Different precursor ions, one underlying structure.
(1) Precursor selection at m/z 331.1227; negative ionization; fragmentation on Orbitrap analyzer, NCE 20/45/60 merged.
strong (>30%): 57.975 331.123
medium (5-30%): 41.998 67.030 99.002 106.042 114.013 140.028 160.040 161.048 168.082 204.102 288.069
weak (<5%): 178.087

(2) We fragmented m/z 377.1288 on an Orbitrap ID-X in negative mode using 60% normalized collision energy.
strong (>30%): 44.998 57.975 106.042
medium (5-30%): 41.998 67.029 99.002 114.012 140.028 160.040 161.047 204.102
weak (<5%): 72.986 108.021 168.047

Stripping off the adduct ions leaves 332.1300 from 331.1227 as [M-H]-, 332.1306 from 377.1288 as [M+HCOO]-.
formula: C16H20N4O2S
fragments: from the [M-H]- precursor, 204.102 C12H14NO2-; 160.040 C9H6NO2-; 140.028 C5H6N3S-; 99.002 C3H3N2S-; 67.030 C3H3N2-
smiles: Cc1nnc(N2CC(NC(=O)c3ccc(OC(C)C)cc3)C2)s1
